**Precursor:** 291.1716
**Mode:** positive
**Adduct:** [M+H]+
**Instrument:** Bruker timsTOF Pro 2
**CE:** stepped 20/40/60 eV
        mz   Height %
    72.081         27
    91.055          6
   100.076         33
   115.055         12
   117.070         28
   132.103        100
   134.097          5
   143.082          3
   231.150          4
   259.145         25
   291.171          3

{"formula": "C16H22N2O3", "smiles": "COC(=O)C(C)(C)CNC(=O)NC1Cc2ccccc2C1"}
